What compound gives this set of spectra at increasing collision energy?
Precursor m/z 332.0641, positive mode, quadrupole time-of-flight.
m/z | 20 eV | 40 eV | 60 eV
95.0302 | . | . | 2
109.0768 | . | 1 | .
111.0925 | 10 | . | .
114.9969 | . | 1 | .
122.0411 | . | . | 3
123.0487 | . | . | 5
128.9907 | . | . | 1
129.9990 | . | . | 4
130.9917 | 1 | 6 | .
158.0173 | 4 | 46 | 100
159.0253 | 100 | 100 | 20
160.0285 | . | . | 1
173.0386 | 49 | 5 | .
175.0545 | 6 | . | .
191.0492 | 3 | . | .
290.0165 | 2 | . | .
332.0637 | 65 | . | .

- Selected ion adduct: [M+H]+
- Fragment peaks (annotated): 173.0386 C6H9N2O2S+, 158.0173 C7H6ClFN+
- Based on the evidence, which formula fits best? C13H15ClFN3O2S
- Give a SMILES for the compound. c1(Cl)cc(N(C)S(=O)(=O)c2cn(C(C)C)cn2)ccc1F
